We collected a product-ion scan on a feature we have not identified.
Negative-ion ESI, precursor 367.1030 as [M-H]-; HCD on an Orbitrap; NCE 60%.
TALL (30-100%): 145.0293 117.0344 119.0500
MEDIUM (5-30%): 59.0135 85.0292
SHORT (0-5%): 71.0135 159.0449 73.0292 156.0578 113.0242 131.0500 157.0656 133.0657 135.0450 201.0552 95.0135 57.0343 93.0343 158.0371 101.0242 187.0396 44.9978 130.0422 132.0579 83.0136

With [M-H]- as the ion type, we get M = 367.1030 + 1.0073 = 368.1103.
Note: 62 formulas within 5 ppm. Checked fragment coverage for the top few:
C11H13FN10O4 -0.7 ppm, 100%
C17H20O9 -1.2 ppm, 100%
C16H15F3N4O3 +1.8 ppm, 100%
C14H12N10O3 +2.4 ppm, 100%
Coverage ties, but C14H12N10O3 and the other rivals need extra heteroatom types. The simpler C17H20O9 is right (-1.2 ppm; RDBE 8).
Diagnostic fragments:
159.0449 C10H7O2-, loss of C7H12O7
145.0293 C9H5O2-, loss of C8H14O7
119.0500 C8H7O-, loss of C9H12O8
117.0344 C8H5O-, loss of C9H14O8
85.0292 C4H5O2-, loss of C13H14O7
71.0135 C3H3O2-, loss of C14H16O7
59.0135 C2H3O2-, loss of C15H16O7; acetate or sugar cross-ring ion
The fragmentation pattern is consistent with CC(=O)OC1C(O)C(CO)OC(O)C1OC(=O)C=Cc1ccc(O)cc1, formula C17H20O9.
State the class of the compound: Cinnamic acids and derivatives / Hydroxycinnamic acids and derivatives
